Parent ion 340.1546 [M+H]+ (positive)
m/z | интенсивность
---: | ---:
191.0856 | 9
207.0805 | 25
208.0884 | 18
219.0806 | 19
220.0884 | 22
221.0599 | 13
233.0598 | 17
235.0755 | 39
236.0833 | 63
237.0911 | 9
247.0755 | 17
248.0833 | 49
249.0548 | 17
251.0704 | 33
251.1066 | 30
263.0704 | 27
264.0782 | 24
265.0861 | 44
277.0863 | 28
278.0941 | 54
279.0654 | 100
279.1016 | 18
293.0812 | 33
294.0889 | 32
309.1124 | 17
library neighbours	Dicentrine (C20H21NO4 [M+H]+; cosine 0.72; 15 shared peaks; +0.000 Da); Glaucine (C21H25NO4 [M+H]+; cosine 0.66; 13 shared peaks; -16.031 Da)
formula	C20H21NO4
class	Aporphines
groups	methoxy, tertiary amine, benzene ring
smiles	COc1ccc2c(c1OC)CC1c3c(cc4c(c3-2)OCO4)CCN1C
name	Crebanine
reported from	Stephania venosa, Stephania bancroftii, Stephania cephalantha, Stephania abyssinica and 5 more
instrument	Orbitrap ID-X
collision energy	NCE 60
